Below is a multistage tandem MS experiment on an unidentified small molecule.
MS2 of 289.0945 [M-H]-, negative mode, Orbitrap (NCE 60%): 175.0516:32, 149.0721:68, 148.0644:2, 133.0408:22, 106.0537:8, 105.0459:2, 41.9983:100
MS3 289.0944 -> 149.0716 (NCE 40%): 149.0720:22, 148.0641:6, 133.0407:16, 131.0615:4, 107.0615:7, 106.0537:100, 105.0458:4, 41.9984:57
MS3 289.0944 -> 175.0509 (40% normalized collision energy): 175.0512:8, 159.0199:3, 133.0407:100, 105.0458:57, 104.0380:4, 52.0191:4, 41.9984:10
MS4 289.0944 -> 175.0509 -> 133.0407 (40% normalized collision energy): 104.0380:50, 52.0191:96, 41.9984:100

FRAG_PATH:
C13H13N4O4- -(C5H4N2O3)-> C8H9N2O-
C13H13N4O4- -(C4H6N2O2)-> C9H7N2O2- -(C2H2O)-> C7H5N2O-
From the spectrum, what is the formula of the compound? C13H14N4O4. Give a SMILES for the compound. CC(=O)Nc1ccc(NC(=O)CN2CC(=O)NC2=O)cc1.
